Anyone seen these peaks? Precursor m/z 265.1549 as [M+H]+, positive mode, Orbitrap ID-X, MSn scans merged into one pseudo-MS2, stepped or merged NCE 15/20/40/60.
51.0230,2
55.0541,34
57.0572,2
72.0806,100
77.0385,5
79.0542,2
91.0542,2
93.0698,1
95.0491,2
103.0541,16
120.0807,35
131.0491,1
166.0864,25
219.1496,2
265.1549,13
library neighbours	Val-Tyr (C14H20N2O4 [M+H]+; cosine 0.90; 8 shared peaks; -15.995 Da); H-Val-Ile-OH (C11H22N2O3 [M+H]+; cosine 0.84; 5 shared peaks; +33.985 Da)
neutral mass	264.1474
candidate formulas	C14H20N2O3 (+0.9 ppm), C7H20N8OS (-1.7 ppm), C9H21ClN6O (+4.1 ppm), C8H21N6O2P (+4.8 ppm); 6 CHNOPSFCl formulas within 5 ppm
formula	C14H20N2O3
precursor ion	C14H21N2O3+
fragments	166.0864 C9H12NO2+, 120.0807 C8H10N+, 103.0541 C8H7+, 77.0385 C6H5+, 72.0806 C4H10N+, 55.0541 C4H7+
class	Amino acids, peptides, and analogues
groups	carboxylic acid, amide, primary amine, benzene ring
name	H-val-phe-oh
smiles	c1ccccc1CC(NC(=O)C(N)C(C)C)C(=O)O
